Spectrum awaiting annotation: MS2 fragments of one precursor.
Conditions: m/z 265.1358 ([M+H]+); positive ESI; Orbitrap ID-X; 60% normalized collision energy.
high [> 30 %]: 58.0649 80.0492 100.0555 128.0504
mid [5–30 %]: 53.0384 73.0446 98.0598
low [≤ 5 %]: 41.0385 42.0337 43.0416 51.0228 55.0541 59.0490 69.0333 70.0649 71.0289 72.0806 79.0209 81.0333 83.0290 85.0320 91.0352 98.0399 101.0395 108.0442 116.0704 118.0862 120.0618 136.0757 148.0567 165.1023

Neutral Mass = 264.1285
Precursor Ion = C11H19F2N2O3+
Fragments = 128.0504 C6H7FNO+, 100.0555 C5H7FN+, 98.0598 C5H8NO+, 80.0492 C5H6N+, 73.0446 C4H6F+, 71.0289 C4H4F+, 58.0649 C3H8N+, 53.0384 C4H5+
Formula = C11H18F2N2O3
Rdbe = 3
Groups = ester; amide; methoxy; secondary amine; piperidine
Smiles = CCC(NC(=O)C1CCNCC1(F)F)C(=O)OC
